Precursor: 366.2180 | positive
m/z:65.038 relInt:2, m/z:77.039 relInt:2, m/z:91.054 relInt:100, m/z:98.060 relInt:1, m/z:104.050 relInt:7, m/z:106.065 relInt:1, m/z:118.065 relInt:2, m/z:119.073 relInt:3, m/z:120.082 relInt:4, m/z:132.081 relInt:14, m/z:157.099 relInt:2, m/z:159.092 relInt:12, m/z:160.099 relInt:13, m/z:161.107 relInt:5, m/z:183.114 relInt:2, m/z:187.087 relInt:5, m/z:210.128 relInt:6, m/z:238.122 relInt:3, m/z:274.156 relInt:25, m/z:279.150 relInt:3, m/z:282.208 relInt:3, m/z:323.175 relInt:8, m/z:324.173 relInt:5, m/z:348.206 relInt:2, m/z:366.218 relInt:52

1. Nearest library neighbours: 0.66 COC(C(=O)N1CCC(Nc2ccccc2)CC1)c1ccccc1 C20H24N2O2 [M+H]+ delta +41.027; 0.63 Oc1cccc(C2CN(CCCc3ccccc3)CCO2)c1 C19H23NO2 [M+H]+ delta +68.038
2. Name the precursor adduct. [M+H]+
3. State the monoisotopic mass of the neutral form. 365.2103
4. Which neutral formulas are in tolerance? C22H27N3O2 (+1.1 ppm), C17H30F3N3S (-1.5 ppm), C12H25F2N9O2 (+2.2 ppm), C11H27N9O5 (-7.6 ppm), C19H31N3O2S (-8.1 ppm); 34 CHNOPSFCl formulas within 10 ppm
5. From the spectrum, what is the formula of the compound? C22H27N3O2
6. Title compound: N-benzyl-2-oxo-2-(4-phenylpiperazin-1-yl)-N-(propan-2-yl)acetamide
7. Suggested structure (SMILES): CC(C)N(Cc1ccccc1)C(=O)C(=O)N1CCN(c2ccccc2)CC1
8. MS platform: Bruker timsTOF Pro 2
9. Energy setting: 20/40/60 eV combined
10. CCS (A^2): 186.5
